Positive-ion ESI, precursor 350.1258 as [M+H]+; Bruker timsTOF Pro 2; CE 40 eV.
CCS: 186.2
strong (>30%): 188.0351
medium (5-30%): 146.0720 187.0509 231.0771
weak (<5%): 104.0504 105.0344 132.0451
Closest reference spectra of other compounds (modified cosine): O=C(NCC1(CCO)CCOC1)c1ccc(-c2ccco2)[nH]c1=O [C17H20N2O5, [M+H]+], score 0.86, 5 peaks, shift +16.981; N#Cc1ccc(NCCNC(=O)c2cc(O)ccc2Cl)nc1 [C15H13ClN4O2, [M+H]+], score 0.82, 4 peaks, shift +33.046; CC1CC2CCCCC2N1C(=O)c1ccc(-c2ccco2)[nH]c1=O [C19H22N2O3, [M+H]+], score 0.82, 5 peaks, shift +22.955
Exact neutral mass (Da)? 349.1175
Deduce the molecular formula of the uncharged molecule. C18H15N5O3
Compound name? N-{2-[(3-cyanopyridin-2-yl)amino]ethyl}-6-(furan-2-yl)-2-oxo-1,2-dihydropyridine-3-carboxamide
What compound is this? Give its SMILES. N#Cc1cccnc1NCCNC(=O)c1ccc(-c2ccco2)[nH]c1=O
